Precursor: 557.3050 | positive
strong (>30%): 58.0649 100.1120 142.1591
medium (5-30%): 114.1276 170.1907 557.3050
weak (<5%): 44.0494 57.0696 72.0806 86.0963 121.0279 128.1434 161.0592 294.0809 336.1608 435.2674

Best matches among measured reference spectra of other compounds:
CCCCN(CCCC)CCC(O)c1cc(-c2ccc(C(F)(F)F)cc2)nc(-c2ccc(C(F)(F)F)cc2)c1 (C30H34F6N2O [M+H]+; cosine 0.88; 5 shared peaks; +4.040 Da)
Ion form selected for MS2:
[M+H]+
Q: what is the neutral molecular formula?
C31H44N2O5S
Proposed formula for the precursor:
C31H45N2O5S+
Do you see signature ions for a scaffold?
57.0696 = butyl cation
rdbe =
11
Exam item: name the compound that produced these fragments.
Dronedarone
What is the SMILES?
CCCCc1oc2ccc(NS(C)(=O)=O)cc2c1C(=O)c1ccc(OCCCN(CCCC)CCCC)cc1
Instrument:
Orbitrap ID-X
Which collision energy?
merged NCE 20/45/60
